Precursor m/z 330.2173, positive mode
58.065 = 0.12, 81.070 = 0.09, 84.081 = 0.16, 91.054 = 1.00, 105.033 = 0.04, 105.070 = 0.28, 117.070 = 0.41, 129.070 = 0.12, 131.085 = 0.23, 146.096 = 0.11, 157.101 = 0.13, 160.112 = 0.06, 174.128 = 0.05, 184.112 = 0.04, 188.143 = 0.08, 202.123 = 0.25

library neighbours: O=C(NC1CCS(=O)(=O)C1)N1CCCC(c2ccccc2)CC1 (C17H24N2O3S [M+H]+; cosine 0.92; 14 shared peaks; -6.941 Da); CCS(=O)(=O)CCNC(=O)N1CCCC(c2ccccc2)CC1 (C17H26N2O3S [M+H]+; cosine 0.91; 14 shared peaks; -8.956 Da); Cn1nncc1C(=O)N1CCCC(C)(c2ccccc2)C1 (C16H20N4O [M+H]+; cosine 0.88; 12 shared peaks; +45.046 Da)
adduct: [M+H]+
formula: C19H27N3O2
fragments: 202.123 C13H16NO+; 131.085 C10H11+; 117.070 C9H9+; 105.070 C8H9+; 91.054 C7H7+
smiles: NC(=O)N1CCCC(C(=O)N2CCCC(c3ccccc3)CC2)C1
instrument: Orbitrap ID-X
collision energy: NCE 60%
